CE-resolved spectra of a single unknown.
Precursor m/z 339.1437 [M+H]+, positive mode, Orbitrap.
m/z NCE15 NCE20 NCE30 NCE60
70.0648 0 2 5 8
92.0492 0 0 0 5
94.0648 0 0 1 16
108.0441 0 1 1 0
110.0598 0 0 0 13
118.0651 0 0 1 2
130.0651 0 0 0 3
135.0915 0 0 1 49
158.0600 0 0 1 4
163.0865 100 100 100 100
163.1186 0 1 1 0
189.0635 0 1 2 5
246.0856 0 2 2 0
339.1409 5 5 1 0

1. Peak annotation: 163.0865 C9H11N2O+; 135.0915 C8H11N2+; 94.0648 C6H8N+
2. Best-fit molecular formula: C16H17F3N4O
3. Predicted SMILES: Cc1cccc(N(C)C(=O)Cn2nc(C(F)(F)F)c3c2CCC3)n1
